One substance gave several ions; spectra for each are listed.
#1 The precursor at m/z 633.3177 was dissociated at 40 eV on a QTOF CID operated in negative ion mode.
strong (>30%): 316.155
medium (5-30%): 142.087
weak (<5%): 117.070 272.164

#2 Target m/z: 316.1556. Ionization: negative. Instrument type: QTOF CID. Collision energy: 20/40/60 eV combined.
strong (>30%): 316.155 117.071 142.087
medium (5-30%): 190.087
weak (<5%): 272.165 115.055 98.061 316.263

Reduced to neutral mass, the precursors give 317.1625 from 633.3177 as [2M-H]-; 317.1629 from 316.1556 as [M-H]-.
From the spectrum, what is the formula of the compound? C18H23NO4. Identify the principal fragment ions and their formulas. from the [2M-H]- precursor, 316.155 C18H22NO4-; 142.087 C7H12NO2-. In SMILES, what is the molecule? CC1CC(C(=O)N2CC(C(=O)O)C(c3ccccc3)C2)CCO1.
